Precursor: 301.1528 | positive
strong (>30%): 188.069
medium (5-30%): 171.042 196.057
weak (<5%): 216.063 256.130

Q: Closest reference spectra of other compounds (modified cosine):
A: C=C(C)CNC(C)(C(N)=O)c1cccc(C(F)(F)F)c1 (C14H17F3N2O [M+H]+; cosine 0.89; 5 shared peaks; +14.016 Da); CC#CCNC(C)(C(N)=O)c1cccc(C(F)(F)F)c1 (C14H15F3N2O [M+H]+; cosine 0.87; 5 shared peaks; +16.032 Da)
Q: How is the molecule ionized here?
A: [M+H]+
Q: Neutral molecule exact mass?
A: 300.1449
Q: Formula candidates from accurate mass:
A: C15H19F3N2O (+1.9 ppm), C12H21ClN6O (-3.4 ppm), C17H20N2O3 (-6.2 ppm); 30 CHNOPSFCl formulas within 10 ppm
Q: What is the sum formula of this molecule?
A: C15H19F3N2O
Q: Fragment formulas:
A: 256.130 C14H17F3N+; 216.063 C10H9F3NO+; 196.057 C10H8F2NO+; 188.069 C9H9F3N+; 171.042 C9H6F3+
Q: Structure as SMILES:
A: C(F)(F)(F)c1cccc(C(C)(NCC2CCC2)C(N)=O)c1
Q: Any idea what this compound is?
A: 2-[(cyclobutylmethyl)amino]-2-[3-(trifluoromethyl)phenyl]propanamide
Q: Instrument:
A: Bruker timsTOF Pro 2
Q: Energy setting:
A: 40 eV
Q: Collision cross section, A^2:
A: 168.6
